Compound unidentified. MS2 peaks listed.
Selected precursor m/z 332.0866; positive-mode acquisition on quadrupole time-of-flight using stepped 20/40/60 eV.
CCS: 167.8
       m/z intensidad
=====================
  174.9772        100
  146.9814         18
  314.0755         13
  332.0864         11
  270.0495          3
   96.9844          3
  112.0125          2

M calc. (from [M+H]+): 332.0866 - 1.0073 = 331.0793 Da
Even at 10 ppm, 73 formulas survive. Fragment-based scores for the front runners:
C10H14ClN7O4 -0.8 ppm, 100%
C11H17F3NO5P -1.0 ppm, 100%
C15H16ClF2NO3 +2.0 ppm, 100%
C15H16ClF2NO3 or C10H14ClN7O4? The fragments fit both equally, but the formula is C15H16ClF2NO3 (+2.0 ppm, RDBE 7).
Assigned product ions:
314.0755 C15H15ClF2NO2+, loss of water (H2O)
270.0495 C13H11ClF2NO+, loss of C2H6O2
174.9772 C7H2ClF2O+, loss of C8H15NO2
146.9814 C6H2ClF2+, loss of C9H15NO3
Fragmentation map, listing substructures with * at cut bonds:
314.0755 *C(=O)CC1CCCN(C(=O)c2cc(F)c(F)cc2Cl)CC1
270.0495 *C1CCCN(C(=O)c2cc(F)c(F)cc2Cl)CC1
174.9772 *C(=O)c1cc(F)c(F)cc1Cl
146.9814 *c1cc(F)c(F)cc1Cl
Conclusion: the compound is O=C(O)CC1CCCN(C(=O)c2cc(F)c(F)cc2Cl)CC1, formula C15H16ClF2NO3.
